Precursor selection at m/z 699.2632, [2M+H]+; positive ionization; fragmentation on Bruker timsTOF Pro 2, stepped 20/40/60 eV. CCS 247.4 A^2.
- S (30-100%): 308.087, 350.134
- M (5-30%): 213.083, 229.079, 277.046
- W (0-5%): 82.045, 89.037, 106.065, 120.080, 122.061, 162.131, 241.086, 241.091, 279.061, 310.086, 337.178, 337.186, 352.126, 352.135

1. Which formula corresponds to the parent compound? C14H21F2N3O3S
2. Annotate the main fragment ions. 350.134 C14H22F2N3O3S+, 308.087 C11H16F2N3O3S+, 106.065 C7H8N+
3. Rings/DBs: 5
4. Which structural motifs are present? sulfonamide; urea; benzene ring
5. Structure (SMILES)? CC(C)N(C)S(=O)(=O)c1ccc(CNC(=O)NCC(F)F)cc1
